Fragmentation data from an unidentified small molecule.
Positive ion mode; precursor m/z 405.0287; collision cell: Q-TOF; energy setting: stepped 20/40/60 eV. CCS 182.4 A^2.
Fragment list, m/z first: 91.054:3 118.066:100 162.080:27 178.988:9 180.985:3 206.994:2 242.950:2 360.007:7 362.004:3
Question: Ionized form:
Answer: [M+H]+
Question: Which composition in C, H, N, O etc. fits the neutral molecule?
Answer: C16H12ClF3N2O3S
Question: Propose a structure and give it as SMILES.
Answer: NC(=O)C1Cc2ccccc2N1S(=O)(=O)c1ccc(Cl)c(C(F)(F)F)c1
